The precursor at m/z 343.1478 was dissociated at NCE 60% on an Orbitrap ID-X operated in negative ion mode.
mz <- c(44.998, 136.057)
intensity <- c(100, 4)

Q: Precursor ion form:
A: [M+HCOO]-
Q: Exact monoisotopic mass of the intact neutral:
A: 298.1493
Q: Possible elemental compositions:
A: C15H20F2N2O2 (+1.0 ppm), C20H23Cl (+2.6 ppm), C10H21ClF2N6 (+3.9 ppm), C13H25F2O3P (-4.5 ppm), C18H19FN2O (+4.9 ppm); 14 CHNOPSFCl formulas within 5 ppm
Q: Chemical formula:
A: C15H20F2N2O2
Q: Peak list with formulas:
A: 136.057 C8H7FN-
Q: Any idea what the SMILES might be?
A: C1(NC(=O)NCc2ccc(C(F)F)cc2)CCOC1(C)C
